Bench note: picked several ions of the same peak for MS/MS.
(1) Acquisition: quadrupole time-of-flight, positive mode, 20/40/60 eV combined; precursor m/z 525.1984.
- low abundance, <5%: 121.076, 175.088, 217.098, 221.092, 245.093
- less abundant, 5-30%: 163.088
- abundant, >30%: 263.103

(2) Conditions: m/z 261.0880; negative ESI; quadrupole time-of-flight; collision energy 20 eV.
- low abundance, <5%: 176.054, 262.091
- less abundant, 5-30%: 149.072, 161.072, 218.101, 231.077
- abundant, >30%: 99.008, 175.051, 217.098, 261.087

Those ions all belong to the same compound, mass 262.0956 from 525.1984 as [2M+H]+; 262.0953 from 261.0880 as [M-H]-.
Formula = C13H14N2O4
Fragments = from the [M-H]- precursor, 231.077 C12H11N2O3-; 217.098 C12H13N2O2-; 175.051 C9H7N2O2-; 161.072 C9H9N2O-; 99.008 C4H3O3-
Smiles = CC(=O)Nc1ccc(N2CC(C(=O)O)CC2=O)cc1
Name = 1-(4-acetamidophenyl)-5-oxopyrrolidine-3-carboxylic acid
